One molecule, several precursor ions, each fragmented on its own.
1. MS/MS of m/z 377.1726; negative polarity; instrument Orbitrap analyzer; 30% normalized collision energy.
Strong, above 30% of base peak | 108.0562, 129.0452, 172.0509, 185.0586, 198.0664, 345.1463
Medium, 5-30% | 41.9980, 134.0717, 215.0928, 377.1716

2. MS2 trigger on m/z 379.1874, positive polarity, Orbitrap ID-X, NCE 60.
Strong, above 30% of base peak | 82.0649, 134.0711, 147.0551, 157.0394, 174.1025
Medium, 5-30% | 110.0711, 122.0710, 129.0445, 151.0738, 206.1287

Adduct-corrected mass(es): 378.1799 from 377.1726 as [M-H]-; 378.1801 from 379.1874 as [M+H]+.
Question: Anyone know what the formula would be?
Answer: C20H22N6O2
Question: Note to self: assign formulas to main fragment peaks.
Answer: from the [M+H]+ precursor, 174.1025 C10H12N3+; 157.0394 C9H5N2O+; 147.0551 C8H7N2O+; 134.0711 C7H8N3+; 82.0649 C5H8N+
Question: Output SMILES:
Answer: COC1CC(CNC(=O)c2cnc3cnccc3c2)N(c2cc(C)ncn2)C1
